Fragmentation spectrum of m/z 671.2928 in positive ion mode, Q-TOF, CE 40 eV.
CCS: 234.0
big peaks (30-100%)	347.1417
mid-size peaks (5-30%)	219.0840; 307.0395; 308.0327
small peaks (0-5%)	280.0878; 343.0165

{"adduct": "[2M+Na]+", "neutral_mass": "324.1508", "formula": "C16H24N2O3S"}
